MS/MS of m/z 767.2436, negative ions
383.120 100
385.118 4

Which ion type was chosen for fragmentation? [2M-H]-
So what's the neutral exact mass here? 384.1256
Predicted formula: C19H20N4O3S
Instrument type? Bruker timsTOF Pro 2
Which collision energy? 40 eV
CCS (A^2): 274.5
